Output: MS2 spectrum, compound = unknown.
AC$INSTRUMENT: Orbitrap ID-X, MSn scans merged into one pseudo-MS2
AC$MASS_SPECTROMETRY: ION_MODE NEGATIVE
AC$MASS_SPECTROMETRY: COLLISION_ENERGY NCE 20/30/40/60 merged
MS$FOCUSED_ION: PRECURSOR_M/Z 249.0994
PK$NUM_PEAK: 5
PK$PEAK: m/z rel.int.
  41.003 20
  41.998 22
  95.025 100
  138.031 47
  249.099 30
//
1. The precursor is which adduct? [M-H]-
2. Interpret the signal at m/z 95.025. C4H3N2O-
3. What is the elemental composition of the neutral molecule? C11H14N4O3
4. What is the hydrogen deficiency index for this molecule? 7
5. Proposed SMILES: O=C(NCC1CCN(C)C1=O)c1cc(=O)[nH]cn1
